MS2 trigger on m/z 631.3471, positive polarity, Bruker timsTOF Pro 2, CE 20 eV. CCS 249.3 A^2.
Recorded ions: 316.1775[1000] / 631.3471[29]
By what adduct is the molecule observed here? [2M+H]+
Formula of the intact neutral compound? C16H21N5O2
Which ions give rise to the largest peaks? 316.1775 C16H22N5O2+
